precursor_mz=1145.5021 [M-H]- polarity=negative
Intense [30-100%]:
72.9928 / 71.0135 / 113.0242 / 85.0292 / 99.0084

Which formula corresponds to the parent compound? C54H82O26. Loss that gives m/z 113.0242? C49H76O23. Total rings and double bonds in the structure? 14. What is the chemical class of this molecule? Lipids and lipid-like molecules > Prenol lipids > Terpene glycosides. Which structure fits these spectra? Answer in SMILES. CC1OC(OC2C(OC3C(OC4C(OC5CCC6(C)C(CCC7(C)C6CC=C6C8CC(C)(C(=O)O)CCC8(C)CCC67C)C5(C)CO)OC(C(=O)O)C(O)C4O)OC(C(=O)O)C(O)C3O)OC(C(=O)O)C(O)C2O)C(O)C(O)C1O. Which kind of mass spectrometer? Orbitrap ID-X. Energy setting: 60% (normalized).
